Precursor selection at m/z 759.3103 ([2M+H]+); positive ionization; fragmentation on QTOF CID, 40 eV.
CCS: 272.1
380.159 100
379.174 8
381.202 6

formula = C19H20F3N3O2
